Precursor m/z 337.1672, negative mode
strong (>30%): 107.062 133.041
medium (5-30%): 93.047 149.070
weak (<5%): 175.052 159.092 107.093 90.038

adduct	[M-H]-
neutral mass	338.1743
formula	C19H22N4O2
groups	amide, benzene ring, pyridine, piperidine
smiles	CC(=O)Nc1cccc(NC(=O)C2CCN(c3ccccn3)CC2)c1
instrument	Bruker timsTOF Pro 2
collision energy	60 eV
ccs	202.3
